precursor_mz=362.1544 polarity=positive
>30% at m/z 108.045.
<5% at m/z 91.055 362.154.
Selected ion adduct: [M+H]+. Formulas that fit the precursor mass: C18H23N3O3S (+3.1 ppm), C19H16FN7 (+5.5 ppm), C15H21F2N3O5 (+6.1 ppm), C13H27ClF2N3O2P (-7.3 ppm), C12H28NO9P (-8.4 ppm); 76 CHNOPSFCl formulas within 10 ppm. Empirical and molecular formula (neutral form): C18H23N3O3S. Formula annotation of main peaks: 108.045 C6H6NO+, 91.055 C7H7+. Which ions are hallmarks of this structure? 91.055 = benzyl/tropylium. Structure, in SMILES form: Cc1[nH]ccc1C(=O)NC1CCN(S(=O)(=O)Cc2ccccc2)CC1. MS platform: Bruker timsTOF Pro 2. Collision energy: 20 eV. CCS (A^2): 183.8.
